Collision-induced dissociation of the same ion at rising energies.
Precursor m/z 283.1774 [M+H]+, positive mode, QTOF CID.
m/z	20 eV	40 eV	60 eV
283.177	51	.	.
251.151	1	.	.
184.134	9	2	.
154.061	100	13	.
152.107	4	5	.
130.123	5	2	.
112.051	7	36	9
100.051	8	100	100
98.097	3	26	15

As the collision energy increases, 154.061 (C6H8N3O2+) gives way to 100.051 (C3H6N3O+) as the dominant ion.
1. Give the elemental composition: C13H22N4O3
2. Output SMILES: CC1CCN(C(=O)CCn2ncn(C)c2=O)CC1OC
3. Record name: 1-[3-(3-methoxy-4-methylpiperidin-1-yl)-3-oxopropyl]-4-methyl-4,5-dihydro-1H-1,2,4-triazol-5-one
